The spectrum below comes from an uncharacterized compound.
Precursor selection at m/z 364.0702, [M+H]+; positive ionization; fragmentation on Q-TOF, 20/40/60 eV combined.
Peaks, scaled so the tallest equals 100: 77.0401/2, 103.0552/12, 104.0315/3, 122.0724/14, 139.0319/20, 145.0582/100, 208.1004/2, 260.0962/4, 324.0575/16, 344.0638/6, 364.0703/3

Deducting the [M+H]+ adduct from the precursor gives 364.0702 - 1.0073 = 363.0629 Da.
Candidate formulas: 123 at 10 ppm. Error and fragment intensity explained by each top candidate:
C10H17F3N3O4PS -0.1 ppm, 100%
C9H13F4N5O4S +1.3 ppm, 100%
C12H15F2N5O2S2 -1.7 ppm, 100%
C10H9F4N9S -2.3 ppm, 100%
C14H16ClF2N3O2S +2.6 ppm, 100%
While C14H16ClF2N3O2S and C10H9F4N9S explain an equal share of the peaks, the assignment goes to C14H16ClF2N3O2S (+2.6 ppm, RDBE 7).
With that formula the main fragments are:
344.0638 C14H16ClFN3O2S+, loss of hydrogen fluoride (FH)
324.0575 C14H15ClN3O2S+, loss of F2H2
145.0582 C6H7F2N2+, loss of C8H10ClNO2S
Everything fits Cn1cc(C(F)F)c(CNS(=O)(=O)CCc2cccc(Cl)c2)n1, a C14H16ClF2N3O2S molecule.
